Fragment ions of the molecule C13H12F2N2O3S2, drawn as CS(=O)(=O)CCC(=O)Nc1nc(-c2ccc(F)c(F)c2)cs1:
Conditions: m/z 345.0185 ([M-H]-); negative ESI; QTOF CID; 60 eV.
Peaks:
major [> 30 %]: [63.962, 78.985]
moderate [5–30 %]: [95.025, 168.993, 208.999, 210.007]
minor [≤ 5 %]: [70.983, 132.997, 193.988, 211.014]
